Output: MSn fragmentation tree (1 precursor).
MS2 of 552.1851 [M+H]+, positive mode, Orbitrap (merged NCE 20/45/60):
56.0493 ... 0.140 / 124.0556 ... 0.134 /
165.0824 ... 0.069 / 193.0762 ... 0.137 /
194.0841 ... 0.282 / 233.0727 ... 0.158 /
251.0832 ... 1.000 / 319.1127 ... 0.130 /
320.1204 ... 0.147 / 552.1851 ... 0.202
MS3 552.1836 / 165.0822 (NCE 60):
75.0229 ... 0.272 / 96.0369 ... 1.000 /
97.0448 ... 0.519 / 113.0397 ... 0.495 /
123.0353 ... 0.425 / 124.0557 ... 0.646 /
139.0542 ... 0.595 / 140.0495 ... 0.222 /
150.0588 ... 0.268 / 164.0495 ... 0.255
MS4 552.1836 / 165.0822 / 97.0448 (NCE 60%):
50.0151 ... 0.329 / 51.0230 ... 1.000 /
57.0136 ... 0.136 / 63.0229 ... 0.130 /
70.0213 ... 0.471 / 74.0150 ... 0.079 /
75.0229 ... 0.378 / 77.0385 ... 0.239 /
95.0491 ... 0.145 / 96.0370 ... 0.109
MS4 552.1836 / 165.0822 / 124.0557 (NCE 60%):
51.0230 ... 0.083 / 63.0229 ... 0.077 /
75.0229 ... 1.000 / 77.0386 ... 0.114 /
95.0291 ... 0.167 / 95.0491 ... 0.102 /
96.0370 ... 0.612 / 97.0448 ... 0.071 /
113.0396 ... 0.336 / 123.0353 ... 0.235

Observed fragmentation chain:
C31H24F2N5O3+, minus C22H14FN3O3 gives C9H10FN2+, minus C3H4N2 gives C6H6F+
C31H24F2N5O3+, minus C22H14FN3O3 gives C9H10FN2+, minus C2H3N gives C7H7FN+
FORMULA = C31H23F2N5O3
SMILES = Cc1c(C(=O)Nc2ccc(Oc3ccnc4[nH]cc(-c5ccccc5)c34)c(F)c2)c(=O)n(-c2ccc(F)cc2)n1C
